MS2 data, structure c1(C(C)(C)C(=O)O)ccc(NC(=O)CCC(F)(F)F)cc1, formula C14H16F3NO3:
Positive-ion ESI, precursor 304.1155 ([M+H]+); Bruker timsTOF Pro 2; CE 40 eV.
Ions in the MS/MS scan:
258.111 → 11, 218.079 → 10, 198.073 → 35, 178.067 → 10, 135.081 → 12, 134.097 → 100, 106.066 → 21, 94.066 → 41
